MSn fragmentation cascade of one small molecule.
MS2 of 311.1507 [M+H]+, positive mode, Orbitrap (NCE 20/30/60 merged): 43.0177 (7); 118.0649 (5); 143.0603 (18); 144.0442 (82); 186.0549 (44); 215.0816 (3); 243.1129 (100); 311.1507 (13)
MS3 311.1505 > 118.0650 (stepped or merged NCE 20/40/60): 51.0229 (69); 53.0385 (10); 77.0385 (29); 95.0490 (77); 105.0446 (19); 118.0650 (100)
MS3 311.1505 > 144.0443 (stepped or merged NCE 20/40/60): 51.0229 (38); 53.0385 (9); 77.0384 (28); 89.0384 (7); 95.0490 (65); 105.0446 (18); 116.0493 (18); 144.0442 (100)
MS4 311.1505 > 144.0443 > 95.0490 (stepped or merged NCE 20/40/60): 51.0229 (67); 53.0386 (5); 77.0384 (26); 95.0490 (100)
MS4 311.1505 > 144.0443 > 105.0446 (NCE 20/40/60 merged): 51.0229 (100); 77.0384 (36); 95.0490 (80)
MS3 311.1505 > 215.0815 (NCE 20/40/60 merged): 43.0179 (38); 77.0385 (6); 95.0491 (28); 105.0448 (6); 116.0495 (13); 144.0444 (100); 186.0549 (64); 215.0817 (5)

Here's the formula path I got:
C17H19N4O2+ -(C9H11N3O2)-> C8H8N+
C17H19N4O2+ -(C8H13N3O)-> C9H6NO+
C17H19N4O2+ -(C5H8N2)-> C12H11N2O2+
So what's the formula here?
C17H18N4O2
Putative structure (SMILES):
c1cn(CCCNC(=O)c2c(-c3ccccc3)noc2C)cn1
